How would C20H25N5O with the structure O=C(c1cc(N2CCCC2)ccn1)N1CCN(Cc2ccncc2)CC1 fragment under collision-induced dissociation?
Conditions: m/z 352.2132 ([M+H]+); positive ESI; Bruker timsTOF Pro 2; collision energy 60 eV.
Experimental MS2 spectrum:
218.129:79[C12H16N3O+] 174.103:102[C10H12N3+] 147.092:999[C9H11N2+] 132.068:43[C8H8N2+] 130.065:78[C9H8N+] 121.078:47[C7H9N2+] 120.081:87[C8H10N+] 119.061:63[C7H7N2+] 118.065:46[C8H8N+] 105.045:70[C6H5N2+] 92.050:72[C6H6N+] 80.050:47[C5H6N+]
